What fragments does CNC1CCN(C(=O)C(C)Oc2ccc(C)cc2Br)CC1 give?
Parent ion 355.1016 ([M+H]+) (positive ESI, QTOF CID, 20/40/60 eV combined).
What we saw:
355.102 ... 100; 84.080 ... 68; 83.073 ... 63; 134.073 ... 60; 212.991 ... 32; 113.107 ... 30; 82.065 ... 29
